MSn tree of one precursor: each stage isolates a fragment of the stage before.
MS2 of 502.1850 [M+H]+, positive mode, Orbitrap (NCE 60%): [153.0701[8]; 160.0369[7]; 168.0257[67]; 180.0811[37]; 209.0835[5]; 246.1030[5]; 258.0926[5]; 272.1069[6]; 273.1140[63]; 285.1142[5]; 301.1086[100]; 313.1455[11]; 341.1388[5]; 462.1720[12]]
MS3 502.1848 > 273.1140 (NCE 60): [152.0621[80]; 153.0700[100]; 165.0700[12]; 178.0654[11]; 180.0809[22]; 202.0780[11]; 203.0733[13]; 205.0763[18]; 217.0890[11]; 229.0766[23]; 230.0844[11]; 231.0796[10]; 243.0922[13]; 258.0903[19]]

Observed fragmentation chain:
C28H23F3N5O+ -(C11H10F3NO)-> C17H13N4+
formula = C28H22F3N5O
smiles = Cc1ccc(C(=O)Nc2cccc(C(F)(F)F)c2)cc1-c1ccc2c(-c3cnn(C4CC4)c3)n[nH]c2c1
name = FGFR1/DDR2 inhibitor 1
